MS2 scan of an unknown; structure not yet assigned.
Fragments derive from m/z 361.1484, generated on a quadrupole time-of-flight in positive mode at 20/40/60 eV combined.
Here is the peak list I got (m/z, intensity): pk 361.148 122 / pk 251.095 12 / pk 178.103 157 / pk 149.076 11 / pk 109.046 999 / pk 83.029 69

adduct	[M+H]+
formula	C20H22ClFN2O
groups	amide, tertiary amine, benzene ring, aryl fluoride, aryl chloride
smiles	Cc1cc(C)c(NC(=O)CN(Cc2ccc(F)cc2)C2CC2)c(Cl)c1
